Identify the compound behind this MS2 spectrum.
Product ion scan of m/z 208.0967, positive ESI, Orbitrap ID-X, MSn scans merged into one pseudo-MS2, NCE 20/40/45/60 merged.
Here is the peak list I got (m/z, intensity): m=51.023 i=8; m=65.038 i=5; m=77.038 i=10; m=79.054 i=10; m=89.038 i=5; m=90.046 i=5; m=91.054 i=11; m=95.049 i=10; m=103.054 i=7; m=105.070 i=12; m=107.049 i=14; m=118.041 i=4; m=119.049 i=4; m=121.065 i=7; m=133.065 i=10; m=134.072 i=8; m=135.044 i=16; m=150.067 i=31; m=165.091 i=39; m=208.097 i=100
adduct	[M+H]+
neutral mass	207.0895
neutral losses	CHNO (isocyanic acid) to 165.091
diagnostic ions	135.044 = methylenedioxybenzyl or methoxybenzoyl, 107.049 = hydroxybenzyl, 91.054 = benzyl/tropylium, 77.038 = phenyl
formula	C11H13NO3
class	Isoquinolines and derivatives
smiles	COc1cc2c(cc1OC)C(=O)NCC2
name	Corydaldine
reported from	Aristolochia littoralis, Aristolochia elegans
